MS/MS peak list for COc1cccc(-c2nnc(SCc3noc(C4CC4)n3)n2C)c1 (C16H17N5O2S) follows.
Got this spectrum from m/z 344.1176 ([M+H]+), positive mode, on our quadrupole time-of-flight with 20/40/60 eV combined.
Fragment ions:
344.118; 100 / 276.091; 5 / 222.070; 53 / 220.055; 44 / 207.046; 6 / 191.052; 5 / 179.051; 5 / 178.044; 5 / 148.076; 18 / 146.062; 5 / 134.060; 7 / 133.053; 9
